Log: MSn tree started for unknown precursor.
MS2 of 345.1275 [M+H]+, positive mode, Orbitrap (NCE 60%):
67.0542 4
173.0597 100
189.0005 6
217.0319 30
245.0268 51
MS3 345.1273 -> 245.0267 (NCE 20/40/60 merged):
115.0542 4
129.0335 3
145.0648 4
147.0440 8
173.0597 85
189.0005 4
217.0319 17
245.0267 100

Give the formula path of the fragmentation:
C18H21N2O3S+ -(C5H12N2)-> C13H9O3S+
1. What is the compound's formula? C18H20N2O3S
2. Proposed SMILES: NC(CNC(=O)c1ccc(-c2ccc3c(c2)OCCO3)s1)C1CC1
